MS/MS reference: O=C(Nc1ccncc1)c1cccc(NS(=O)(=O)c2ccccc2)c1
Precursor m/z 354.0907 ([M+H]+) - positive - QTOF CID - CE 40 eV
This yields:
91.042   184
96.045   770
119.037   429
120.045   645
125.006   472
141.001   313
213.090   398
260.038   1000
CCS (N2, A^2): 188.8
